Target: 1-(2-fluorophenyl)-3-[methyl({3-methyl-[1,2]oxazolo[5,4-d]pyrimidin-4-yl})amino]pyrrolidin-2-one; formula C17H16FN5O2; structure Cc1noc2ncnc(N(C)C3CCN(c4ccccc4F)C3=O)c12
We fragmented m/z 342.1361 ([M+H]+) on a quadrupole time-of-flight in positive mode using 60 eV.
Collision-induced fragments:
77.0392|32; 93.0449|16; 95.0292|33; 95.0607|12; 97.0412|13; 107.0246|15; 107.0613|16; 109.0412|36; 119.0617|12; 122.0408|69; 124.0563|100; 135.0523|38; 147.0673|14; 148.0536|24; 149.0472|14; 162.0669|69; 163.0641|46; 165.0779|13; 177.0784|16; 189.0777|18
